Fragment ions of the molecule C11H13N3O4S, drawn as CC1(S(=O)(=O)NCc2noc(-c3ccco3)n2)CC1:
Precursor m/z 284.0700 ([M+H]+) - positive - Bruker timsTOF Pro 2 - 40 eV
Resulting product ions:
strong (>30%): 95.0135
medium (5-30%): 82.0664 84.0818 148.0434 [C5H10NO2S+]
weak (<5%): 67.0423 68.0506 69.0582 94.0288 136.0397 136.0514 [C6H6N3O+]
